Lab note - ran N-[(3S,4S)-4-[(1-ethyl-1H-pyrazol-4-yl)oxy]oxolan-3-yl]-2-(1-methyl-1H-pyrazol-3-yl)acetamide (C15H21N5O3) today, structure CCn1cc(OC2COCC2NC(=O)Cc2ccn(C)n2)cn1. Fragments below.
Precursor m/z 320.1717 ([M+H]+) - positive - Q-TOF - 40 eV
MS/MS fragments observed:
picco 95.061: 100; picco 113.071: 23; picco 123.056: 19; picco 198.124: 10; picco 125.072: 6; picco 181.098: 4; picco 151.087: 4; picco 139.087: 3; picco 86.060: 3; picco 111.056: 3; picco 114.055: 3; picco 192.114: 3
